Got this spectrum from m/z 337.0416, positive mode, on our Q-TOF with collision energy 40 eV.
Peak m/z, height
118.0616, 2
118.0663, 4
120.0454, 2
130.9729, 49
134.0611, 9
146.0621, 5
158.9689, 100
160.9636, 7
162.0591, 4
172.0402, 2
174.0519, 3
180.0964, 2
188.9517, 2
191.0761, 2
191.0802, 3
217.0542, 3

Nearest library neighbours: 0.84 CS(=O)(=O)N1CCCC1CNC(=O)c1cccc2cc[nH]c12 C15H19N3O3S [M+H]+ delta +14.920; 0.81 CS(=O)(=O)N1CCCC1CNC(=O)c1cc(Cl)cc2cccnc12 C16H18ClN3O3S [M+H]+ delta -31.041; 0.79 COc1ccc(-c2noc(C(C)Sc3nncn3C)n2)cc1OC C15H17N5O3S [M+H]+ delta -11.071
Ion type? [M+H]+
Formulas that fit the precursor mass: C15H10ClF5O (+0.9 ppm), C13H12N4O3S2 (-2.3 ppm), C13H10ClFN6S (-5.1 ppm); 122 CHNOPSFCl formulas within 10 ppm
Neutral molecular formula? C13H12N4O3S2
Deduce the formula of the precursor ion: C13H13N4O3S2+
Main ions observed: 158.9689 C4H3N2OS2+; 134.0611 C8H8NO+; 130.9729 C3H3N2S2+
In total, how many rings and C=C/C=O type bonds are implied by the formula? 10
Molecular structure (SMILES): S(CC(=O)N1CC(C(N)=O)Oc2ccccc21)c1nncs1
